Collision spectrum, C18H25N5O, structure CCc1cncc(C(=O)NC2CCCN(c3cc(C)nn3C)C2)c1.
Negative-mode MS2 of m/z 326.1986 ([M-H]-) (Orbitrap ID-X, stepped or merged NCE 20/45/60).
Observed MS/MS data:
mz,intensity,formula
41.9980,58,CNO-
106.0657,116,C7H8N-
110.0719,37,C5H8N3-
326.1984,999,C18H24N5O-
